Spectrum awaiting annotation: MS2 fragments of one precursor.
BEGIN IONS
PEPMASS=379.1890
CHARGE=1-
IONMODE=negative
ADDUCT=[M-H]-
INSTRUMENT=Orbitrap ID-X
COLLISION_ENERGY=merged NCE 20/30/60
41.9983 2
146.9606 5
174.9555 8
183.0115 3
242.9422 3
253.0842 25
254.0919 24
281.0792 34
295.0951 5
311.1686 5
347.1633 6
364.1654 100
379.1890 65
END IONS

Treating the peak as [M-H]- leaves a neutral of 379.1890 + 1.0073 = 380.1963 Da.
With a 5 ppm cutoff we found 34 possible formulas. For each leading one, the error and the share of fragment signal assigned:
C20H24N6O2 +0.5 ppm, 89%
C16H29FN2O7 +1.0 ppm, 89%
C20H32N2OS2 +1.8 ppm, 90%
Tied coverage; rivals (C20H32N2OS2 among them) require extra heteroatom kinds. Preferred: C20H24N6O2, +0.5 ppm, RDBE 12.
Key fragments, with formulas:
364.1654 C19H20N6O2-, loss of a methyl radical (CH3)
347.1633 C19H19N6O-, loss of methanol (CH4O)
295.0951 C14H11N6O2-, loss of C6H12
281.0792 C13H9N6O2-, loss of C7H14
253.0842 C12H9N6O-, loss of C8H14O
Verdict: c12ncnc(Nc3ccc(OC)c(NC(=O)C4CCCCC4)c3)c1cnn2C (formula C20H24N6O2).
